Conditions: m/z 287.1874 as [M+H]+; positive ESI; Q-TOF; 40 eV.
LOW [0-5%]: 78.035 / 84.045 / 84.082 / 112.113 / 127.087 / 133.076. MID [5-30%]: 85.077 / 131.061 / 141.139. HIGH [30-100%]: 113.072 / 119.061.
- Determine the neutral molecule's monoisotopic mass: 286.1794
- Formula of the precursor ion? C16H23N4O+
- Propose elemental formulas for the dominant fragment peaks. 141.139 C8H17N2+; 131.061 C8H7N2+; 119.061 C7H7N2+; 113.072 C5H9N2O+; 85.077 C4H9N2+
- Which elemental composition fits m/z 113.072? C5H9N2O+
- Which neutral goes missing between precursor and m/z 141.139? C8H6N2O
- Give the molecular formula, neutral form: C16H22N4O
- Ring/double-bond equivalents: 8
- Functional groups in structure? lactam; tertiary amine; pyridine; piperazine; imidazole
- Best-matching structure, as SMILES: CC(C)CC1C(=O)NCCN1Cc1cnc2ccccn12
